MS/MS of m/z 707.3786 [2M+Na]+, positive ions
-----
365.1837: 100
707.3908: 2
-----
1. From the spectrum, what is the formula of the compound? C20H26N2O3
2. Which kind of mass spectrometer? Bruker timsTOF Pro 2
3. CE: stepped 20/40/60 eV
4. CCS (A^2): 280.3
